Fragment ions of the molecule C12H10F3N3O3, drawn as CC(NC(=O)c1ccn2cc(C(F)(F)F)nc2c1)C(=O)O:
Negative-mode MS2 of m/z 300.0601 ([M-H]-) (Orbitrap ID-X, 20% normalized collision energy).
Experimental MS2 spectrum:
#ProductMz|Intensity|ion
185.0325|1.00|C8H4F3N2-
256.0696|0.94|C11H9F3N3O-
300.0597|0.27|C12H9F3N3O3-
